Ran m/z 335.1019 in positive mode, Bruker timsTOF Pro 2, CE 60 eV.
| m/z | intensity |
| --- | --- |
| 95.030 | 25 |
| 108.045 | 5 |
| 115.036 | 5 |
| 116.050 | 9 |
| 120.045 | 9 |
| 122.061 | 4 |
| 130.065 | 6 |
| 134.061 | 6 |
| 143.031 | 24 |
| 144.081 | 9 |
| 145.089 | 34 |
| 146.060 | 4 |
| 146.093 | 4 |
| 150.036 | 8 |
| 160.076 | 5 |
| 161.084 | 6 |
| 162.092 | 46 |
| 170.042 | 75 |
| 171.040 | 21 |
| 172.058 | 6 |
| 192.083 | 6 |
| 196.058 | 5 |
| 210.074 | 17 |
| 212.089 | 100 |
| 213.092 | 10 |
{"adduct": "[M+H]+", "formula": "C14H14F4N2O3", "rdbe": "7", "groups": "amide; lactam; benzene ring", "smiles": "c1cc(N2CCCC(NC(=O)C(F)F)C2=O)ccc1OC(F)F"}
